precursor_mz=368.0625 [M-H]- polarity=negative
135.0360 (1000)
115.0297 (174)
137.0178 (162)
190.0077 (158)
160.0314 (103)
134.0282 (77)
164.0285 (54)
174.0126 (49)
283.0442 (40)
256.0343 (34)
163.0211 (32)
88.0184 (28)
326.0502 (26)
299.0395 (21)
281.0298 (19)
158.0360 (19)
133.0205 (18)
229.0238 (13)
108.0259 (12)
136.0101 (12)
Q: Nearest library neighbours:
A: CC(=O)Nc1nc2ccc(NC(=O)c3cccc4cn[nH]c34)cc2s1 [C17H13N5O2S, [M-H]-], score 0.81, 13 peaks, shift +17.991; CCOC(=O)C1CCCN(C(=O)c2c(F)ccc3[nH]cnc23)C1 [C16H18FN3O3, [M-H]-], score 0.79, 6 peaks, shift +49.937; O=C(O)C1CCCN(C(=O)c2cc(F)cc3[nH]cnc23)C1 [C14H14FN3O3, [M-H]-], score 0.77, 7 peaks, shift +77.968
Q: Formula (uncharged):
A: C17H12FN5O2S
Q: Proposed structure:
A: c1(NC(C)=O)nc2ccc(NC(=O)c3cc(F)cc4[nH]cnc34)cc2s1
Q: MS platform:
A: Bruker timsTOF Pro 2
Q: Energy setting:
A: 60 eV
Q: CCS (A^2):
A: 187.3
